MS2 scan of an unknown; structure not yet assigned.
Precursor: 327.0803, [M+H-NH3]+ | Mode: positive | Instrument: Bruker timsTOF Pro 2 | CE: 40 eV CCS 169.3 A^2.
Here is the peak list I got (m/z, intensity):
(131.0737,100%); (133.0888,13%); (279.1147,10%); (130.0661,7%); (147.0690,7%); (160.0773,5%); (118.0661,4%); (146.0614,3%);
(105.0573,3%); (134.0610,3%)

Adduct [M+H-NH3]+ -> M = 327.0803 + 16.0193 = 343.0996 Da
Accurate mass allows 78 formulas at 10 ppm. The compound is C17H17N3O3S (+1.5 ppm, 11 rings plus double bonds).
Main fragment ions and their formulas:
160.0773 C10H10NO+, loss of C7H5NO2S
147.0690 C9H9NO+, loss of C8H6NO2S
146.0614 C9H8NO+, loss of C8H7NO2S
133.0888 C9H11N+, loss of C8H4NO3S
131.0737 C9H9N+, loss of C8H6NO3S
130.0661 C9H8N+, loss of C8H7NO3S
118.0661 C8H8N+, loss of C9H7NO3S
105.0573 C7H7N+, loss of C10H8NO3S
Final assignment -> 1-[2-(3-cyanophenoxy)ethyl]-2,3-dihydro-1H-indole-5-sulfonamide, C17H17N3O3S, N#Cc1cccc(OCCN2CCc3cc(S(N)(=O)=O)ccc32)c1
